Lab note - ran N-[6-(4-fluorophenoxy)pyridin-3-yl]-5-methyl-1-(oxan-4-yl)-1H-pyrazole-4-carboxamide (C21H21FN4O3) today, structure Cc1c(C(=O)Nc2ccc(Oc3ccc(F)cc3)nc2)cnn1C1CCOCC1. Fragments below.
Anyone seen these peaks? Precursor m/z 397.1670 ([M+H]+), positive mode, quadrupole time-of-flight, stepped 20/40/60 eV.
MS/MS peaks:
strong (>30%): 397.1693 313.1106
medium (5-30%): 109.0405 205.0780 231.0575
weak (<5%): 201.0780 206.0689 193.0979 367.1574
